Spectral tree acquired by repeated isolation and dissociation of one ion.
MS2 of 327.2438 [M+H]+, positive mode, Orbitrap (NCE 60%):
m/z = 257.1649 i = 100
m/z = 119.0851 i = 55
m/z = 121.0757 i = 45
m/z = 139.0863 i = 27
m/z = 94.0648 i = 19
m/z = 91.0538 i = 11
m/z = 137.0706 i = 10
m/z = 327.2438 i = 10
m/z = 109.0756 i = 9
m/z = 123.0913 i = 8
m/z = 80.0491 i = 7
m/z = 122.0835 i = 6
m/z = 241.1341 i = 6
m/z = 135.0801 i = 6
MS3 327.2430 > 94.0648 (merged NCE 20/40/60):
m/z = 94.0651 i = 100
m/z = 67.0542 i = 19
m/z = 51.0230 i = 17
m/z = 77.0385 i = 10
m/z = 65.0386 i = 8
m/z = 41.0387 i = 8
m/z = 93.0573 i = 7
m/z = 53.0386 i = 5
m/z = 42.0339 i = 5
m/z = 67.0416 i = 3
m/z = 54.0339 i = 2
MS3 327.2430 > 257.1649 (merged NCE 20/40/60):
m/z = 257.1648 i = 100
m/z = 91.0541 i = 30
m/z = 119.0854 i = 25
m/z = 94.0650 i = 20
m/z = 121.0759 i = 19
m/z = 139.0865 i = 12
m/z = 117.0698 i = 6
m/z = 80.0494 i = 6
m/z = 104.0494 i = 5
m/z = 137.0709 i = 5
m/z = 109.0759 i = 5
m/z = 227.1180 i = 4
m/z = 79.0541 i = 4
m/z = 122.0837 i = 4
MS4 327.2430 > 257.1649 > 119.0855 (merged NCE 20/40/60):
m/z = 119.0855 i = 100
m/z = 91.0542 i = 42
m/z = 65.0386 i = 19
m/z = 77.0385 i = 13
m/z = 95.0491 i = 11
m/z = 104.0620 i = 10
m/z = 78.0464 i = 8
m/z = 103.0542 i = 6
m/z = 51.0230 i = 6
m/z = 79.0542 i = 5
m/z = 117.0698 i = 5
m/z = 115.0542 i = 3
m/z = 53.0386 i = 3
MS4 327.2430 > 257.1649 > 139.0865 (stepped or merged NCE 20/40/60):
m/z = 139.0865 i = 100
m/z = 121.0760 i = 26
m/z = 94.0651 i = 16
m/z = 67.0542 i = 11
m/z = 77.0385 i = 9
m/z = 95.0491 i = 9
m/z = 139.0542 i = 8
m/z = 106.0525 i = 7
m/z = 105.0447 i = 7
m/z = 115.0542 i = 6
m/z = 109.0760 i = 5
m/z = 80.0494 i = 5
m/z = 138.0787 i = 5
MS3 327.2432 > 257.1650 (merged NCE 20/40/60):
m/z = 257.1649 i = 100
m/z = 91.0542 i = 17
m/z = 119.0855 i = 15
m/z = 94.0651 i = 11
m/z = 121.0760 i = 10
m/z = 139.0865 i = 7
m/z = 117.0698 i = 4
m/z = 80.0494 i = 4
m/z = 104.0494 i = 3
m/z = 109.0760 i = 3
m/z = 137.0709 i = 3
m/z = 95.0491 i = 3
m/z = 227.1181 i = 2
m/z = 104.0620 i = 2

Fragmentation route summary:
C21H31N2O+ -(C15H23NO)-> C6H8N+
C21H31N2O+ -(C5H10)-> C16H21N2O+ -(C7H10N2O)-> C9H11+
C21H31N2O+ -(C5H10)-> C16H21N2O+ -(C9H10)-> C7H11N2O+
Question: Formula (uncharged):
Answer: C21H30N2O
Question: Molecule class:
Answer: Ethers
Question: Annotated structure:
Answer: CCC(CC)Nc1cc(C)nc(Oc2c(C)cc(C)cc2C)c1C
